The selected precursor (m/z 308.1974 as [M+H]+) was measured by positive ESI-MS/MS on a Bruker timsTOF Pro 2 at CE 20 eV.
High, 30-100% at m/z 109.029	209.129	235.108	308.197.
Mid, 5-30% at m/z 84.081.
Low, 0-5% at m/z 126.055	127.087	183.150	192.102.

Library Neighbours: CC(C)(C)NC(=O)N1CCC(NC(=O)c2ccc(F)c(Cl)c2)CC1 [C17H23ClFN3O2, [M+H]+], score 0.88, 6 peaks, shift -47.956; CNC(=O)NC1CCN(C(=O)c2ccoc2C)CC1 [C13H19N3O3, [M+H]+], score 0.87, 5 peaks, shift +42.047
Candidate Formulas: C16H25N3O3 (+1.7 ppm), C14H30NO4P (-3.7 ppm), C11H26ClN7O (+4.5 ppm), C13H29N3O3S (-9.2 ppm); 14 CHNOPSFCl formulas within 10 ppm
Formula: C16H25N3O3
Diagnostic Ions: 84.081 = tetrahydropyridinium (piperidine type)
Smiles: C1CC(NC(=O)c2ccoc2C)CCN1C(=O)NCC(C)C
Name: 4-(2-methylfuran-3-amido)-N-(2-methylpropyl)piperidine-1-carboxamide
